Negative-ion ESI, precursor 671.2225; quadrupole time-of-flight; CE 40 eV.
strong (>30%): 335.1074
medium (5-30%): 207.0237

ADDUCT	[2M-H]-
NEUTRAL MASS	336.1144
FORMULA	C16H20N2O4S
